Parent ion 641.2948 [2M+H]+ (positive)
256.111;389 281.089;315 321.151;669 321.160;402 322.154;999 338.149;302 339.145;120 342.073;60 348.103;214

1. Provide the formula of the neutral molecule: C16H18F2N4O
2. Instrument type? Bruker timsTOF Pro 2
3. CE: 40 eV
